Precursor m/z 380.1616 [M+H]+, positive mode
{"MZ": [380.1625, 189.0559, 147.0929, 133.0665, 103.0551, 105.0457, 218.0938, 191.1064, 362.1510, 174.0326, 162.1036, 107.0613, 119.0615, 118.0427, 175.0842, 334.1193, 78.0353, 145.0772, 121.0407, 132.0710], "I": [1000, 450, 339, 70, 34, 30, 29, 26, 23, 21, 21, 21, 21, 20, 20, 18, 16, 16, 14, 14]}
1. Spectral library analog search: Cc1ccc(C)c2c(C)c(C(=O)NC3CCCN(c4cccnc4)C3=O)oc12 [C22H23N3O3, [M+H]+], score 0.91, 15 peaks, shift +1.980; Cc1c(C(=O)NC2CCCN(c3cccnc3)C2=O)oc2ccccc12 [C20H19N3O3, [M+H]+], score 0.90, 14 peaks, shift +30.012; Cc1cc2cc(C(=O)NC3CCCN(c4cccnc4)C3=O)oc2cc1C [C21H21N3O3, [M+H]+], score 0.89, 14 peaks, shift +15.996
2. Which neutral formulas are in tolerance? C18H28ClF2NOS (-1.3 ppm), C21H27ClFNS (+1.7 ppm), C21H21N3O4 (+2.9 ppm), C21H24ClF2NO (+7.6 ppm), C17H23FN5O2P (-8.0 ppm); 89 CHNOPSFCl formulas within 10 ppm
3. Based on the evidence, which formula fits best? C21H21N3O4
4. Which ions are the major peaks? 189.0559 C11H9O3+; 147.0929 C9H11N2+; 133.0665 C9H9O+; 103.0551 C8H7+
5. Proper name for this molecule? 7-methoxy-3-methyl-N-[2-oxo-1-(pyridin-3-yl)piperidin-3-yl]-1-benzofuran-2-carboxamide
6. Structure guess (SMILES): COc1cccc2c(C)c(C(=O)NC3CCCN(c4cccnc4)C3=O)oc12
7. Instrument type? Bruker timsTOF Pro 2
8. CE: 20/40/60 eV combined
9. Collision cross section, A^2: 200.7
